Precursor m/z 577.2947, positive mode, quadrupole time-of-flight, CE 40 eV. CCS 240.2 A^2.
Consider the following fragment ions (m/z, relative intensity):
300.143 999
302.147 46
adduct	[2M+Na]+
neutral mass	277.1539
formula	C13H19N5O2
